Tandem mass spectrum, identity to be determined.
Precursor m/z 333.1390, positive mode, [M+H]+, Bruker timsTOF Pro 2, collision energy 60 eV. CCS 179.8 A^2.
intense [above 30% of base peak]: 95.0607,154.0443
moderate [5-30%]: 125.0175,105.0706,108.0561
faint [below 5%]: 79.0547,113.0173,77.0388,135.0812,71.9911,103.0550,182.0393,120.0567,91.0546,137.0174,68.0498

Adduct [M+H]+ -> M = 333.1390 - 1.0073 = 332.1317 Da
Taking C16H20N4O2S from the 64 candidates at 10 ppm (+3.1 ppm error, RDBE 9).
Explaining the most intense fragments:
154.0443 C6H8N3S+, loss of C10H13NO2
135.0812 C9H11O+, loss of C7H10N4OS
125.0175 C5H5N2S+, loss of C11H16N2O2
108.0561 C5H6N3+, loss of C11H15NO2S
105.0706 C8H9+, loss of C8H12N4O2S
95.0607 C5H7N2+, loss of C11H14N2O2S
79.0547 C6H7+, loss of C10H14N4O2S
77.0388 C6H5+, loss of C10H16N4O2S; phenyl
71.9911 C2H2NS+, loss of C14H19N3O2
Structure: COc1ccccc1CCNC(=O)CSc1nc(C)cc(N)n1 (C16H20N4O2S).
